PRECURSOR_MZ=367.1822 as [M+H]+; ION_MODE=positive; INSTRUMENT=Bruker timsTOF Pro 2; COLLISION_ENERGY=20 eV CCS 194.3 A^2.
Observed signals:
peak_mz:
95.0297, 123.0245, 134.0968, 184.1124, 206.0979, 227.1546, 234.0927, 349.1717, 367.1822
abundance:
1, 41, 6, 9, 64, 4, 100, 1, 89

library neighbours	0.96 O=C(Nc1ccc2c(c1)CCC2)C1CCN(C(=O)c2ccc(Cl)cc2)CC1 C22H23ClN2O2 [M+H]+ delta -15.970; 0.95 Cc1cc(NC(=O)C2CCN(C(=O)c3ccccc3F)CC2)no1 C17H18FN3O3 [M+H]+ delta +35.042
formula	C22H23FN2O2
fragments	234.0927 C13H13FNO2+; 206.0979 C12H13FNO+; 123.0245 C7H4FO+
rdbe	12
smiles	O=C(Nc1ccc2c(c1)CCC2)C1CCN(C(=O)c2ccc(F)cc2)CC1
